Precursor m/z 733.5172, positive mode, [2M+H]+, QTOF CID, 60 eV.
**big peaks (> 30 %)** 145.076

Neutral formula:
C21H30N6
Main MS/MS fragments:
145.076 C9H9N2+
Compound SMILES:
Cc1ccn2c(CN(C)CC3CCCN(C)C3c3cnn(C)c3)cnc2c1
